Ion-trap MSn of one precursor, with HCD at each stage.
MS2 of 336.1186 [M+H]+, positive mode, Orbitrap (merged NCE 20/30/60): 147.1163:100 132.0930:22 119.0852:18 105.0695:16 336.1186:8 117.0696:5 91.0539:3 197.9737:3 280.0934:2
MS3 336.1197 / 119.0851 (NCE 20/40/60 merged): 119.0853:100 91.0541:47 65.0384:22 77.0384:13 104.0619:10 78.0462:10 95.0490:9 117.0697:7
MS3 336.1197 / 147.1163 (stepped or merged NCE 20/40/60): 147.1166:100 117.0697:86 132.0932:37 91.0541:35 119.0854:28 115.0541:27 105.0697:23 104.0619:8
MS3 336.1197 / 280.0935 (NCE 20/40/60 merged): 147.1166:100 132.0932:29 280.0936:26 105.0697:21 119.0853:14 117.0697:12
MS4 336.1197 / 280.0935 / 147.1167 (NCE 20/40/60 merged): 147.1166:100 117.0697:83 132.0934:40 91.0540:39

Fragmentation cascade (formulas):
C16H22N3OS2+, minus C7H11N3OS2 gives C9H11+
C16H22N3OS2+, minus C5H7N3OS2 gives C11H15+
C16H22N3OS2+, minus C3H4O gives C13H18N3S2+, minus C2H3N3S2 gives C11H15+
FORMULA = C16H21N3OS2
SMILES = CCC(=O)Nc1nnc(SCc2ccc(C(C)(C)C)cc2)s1
